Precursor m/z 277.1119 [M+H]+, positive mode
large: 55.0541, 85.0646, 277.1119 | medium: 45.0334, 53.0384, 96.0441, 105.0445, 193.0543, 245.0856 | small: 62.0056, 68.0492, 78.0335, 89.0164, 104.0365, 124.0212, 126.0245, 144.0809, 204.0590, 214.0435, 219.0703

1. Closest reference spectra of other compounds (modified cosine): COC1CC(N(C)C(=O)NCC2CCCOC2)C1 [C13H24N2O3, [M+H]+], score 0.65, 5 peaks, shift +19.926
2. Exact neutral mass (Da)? 276.1045
3. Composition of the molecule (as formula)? C13H16N4OS
4. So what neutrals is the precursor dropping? CH4O (methanol) to 245.0856
5. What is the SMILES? COC1CC(N(C)c2nnc(-c3ccccn3)s2)C1
6. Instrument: Orbitrap ID-X
7. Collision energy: NCE 20/30/60 merged
